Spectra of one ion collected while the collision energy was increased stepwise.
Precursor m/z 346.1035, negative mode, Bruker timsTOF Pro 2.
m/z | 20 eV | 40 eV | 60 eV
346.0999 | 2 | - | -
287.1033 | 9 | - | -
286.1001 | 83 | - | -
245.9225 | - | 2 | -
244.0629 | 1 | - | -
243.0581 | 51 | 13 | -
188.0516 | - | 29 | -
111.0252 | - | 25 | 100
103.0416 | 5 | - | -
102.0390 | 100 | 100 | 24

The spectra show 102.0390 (C4H8NS-) as the strongest signal at low energy, with 111.0252 (C6H4FO-) taking its place at high energy.
Name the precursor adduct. [M-H]-
Elemental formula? C17H18FN3O2S
Structural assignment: O=C(NCc1ccc(Oc2ccc(F)cc2)nc1)N1CCSCC1
